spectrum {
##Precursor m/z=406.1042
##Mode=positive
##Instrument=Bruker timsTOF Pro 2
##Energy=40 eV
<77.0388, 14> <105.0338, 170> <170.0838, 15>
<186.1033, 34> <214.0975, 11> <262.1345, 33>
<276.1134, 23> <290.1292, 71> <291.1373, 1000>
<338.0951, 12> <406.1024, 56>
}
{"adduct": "[M+H]+", "neutral_mass": "405.0959", "candidate_formulas": "C19H17F2N3O3S (+2.6 ppm), C20H10F3N7 (+4.8 ppm), C24H17ClFNO2 (+9.2 ppm); 183 CHNOPSFCl formulas within 10 ppm", "formula": "C19H17F2N3O3S", "fragments": "290.1292 C18H16N3O+, 105.0338 C7H5O+", "diagnostic_ions": "105.0338 = benzoyl", "groups": "amide; sulfone; benzene ring; pyrazole", "smiles": "Cc1cc(C)n(-c2cccc(NC(=O)c3ccc(S(=O)(=O)C(F)F)cc3)c2)n1", "name": "4-difluoromethanesulfonyl-N-[3-(3,5-dimethyl-1H-pyrazol-1-yl)phenyl]benzamide"}
